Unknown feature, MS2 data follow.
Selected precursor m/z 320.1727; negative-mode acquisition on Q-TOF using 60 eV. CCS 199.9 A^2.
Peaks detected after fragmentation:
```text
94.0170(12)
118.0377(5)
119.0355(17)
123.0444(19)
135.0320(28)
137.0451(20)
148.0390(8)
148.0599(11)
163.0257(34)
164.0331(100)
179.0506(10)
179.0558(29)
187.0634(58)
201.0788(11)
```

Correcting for [M-H]-, the parent compound comes out at 320.1727 + 1.0073 = 321.1800 Da.
Tolerance 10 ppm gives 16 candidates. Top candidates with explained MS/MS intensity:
C15H23N5O3 -0.4 ppm, 97%
C15H31NO2S2 +1.1 ppm, 77%
C11H27N7S2 +9.5 ppm, 83%
Top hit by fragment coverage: C15H23N5O3 [-0.4 ppm, RDBE 7]
Taking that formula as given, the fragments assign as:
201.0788 C10H9N4O-, loss of C5H13NO2
187.0634 C9H7N4O-, loss of C6H15NO2
179.0558 C7H7N4O2-, loss of C8H15NO
123.0444 C7H7O2-, loss of C8H15N5O
Verdict: COc1ncnc(N(C)C)c1NC(=O)C1CCCN(C(C)=O)C1 (formula C15H23N5O3).
